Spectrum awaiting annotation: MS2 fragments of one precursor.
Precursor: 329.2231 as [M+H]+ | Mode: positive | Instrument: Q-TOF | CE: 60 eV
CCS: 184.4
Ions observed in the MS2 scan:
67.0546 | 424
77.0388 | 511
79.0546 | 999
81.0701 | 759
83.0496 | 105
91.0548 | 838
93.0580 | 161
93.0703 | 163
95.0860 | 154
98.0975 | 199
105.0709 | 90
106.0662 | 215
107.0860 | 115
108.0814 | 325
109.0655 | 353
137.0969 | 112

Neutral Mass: 328.2151
Fragments: 91.0548 C7H7+, 81.0701 C6H9+, 79.0546 C6H7+
Formula: C20H28N2O2
Smiles: CC(CC(=O)N(C)c1ccccc1)NC1C2CCOC2C12CCC2
